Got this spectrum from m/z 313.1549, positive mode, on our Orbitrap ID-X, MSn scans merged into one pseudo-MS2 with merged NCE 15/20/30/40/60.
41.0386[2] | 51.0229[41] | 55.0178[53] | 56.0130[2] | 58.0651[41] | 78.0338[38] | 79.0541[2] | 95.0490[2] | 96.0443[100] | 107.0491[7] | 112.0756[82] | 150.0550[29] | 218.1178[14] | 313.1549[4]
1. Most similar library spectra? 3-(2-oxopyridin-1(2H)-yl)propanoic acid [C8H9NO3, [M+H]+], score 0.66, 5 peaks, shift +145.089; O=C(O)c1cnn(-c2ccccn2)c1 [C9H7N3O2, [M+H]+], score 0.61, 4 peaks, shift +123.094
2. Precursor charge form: [M+H]+
3. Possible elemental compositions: C10H22ClFN6O2 (-0.2 ppm), C18H20N2O3 (+0.7 ppm), C16H22F2N2S (+1.4 ppm), C13H23F3N2OS (-2.2 ppm); 19 CHNOPSFCl formulas within 5 ppm
4. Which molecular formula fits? C18H20N2O3
5. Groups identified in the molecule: amide, benzene ring, pyridine
6. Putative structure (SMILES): CC1CN(C(=O)CCn2ccccc2=O)Cc2ccccc2O1
